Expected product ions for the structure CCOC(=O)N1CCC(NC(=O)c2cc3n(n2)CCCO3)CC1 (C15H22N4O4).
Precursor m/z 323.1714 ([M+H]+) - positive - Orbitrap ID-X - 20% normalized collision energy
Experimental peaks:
84.0806:459 [C5H10N+]|112.1120:28 [C7H14N+]|128.0705:181 [C6H10NO2+]|150.0662:152 [C7H8N3O+]|151.0507:80 [C7H7N2O2+]|152.0818:32 [C7H10N3O+]|156.1019:264 [C8H14NO2+]|168.0769:59 [C7H10N3O2+]|169.0609:383 [C7H9N2O3+]|180.0770:118 [C8H10N3O2+]|233.1400:607 [C12H17N4O+]|277.1302:999 [C13H17N4O3+]|323.1716:505 [C15H23N4O4+]
